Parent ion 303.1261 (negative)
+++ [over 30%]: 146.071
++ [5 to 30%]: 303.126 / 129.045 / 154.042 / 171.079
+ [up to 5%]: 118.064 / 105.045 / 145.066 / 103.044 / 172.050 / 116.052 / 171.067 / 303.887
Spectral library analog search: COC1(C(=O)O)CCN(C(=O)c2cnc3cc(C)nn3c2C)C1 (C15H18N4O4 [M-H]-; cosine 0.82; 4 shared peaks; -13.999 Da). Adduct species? [M-H]-. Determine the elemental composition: C18H16N4O. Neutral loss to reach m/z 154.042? C9H11NO. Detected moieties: amide, benzene ring, pyrazole, pyrimidine, alkyne. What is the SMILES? c1(C)cc(C)nc2c(C(=O)NCc3cccc(C#C)c3)cnn12. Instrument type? Bruker timsTOF Pro 2. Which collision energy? 40 eV. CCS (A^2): 177.3.
